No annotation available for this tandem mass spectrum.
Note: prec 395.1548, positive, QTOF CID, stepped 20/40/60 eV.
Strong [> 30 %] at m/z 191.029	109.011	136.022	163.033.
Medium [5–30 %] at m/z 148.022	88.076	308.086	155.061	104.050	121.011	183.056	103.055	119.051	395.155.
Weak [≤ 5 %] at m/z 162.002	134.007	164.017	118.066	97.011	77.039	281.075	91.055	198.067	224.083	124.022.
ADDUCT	[M+H]+
FORMULA	C21H22N4O2S
SMILES	c1ccc(C(CNc2oc(-c3ccc(C)cc3)nc2C#N)N2CCOCC2)s1
NAME	2-(4-methylphenyl)-5-{[2-(morpholin-4-yl)-2-(thiophen-2-yl)ethyl]amino}-1,3-oxazole-4-carbonitrile
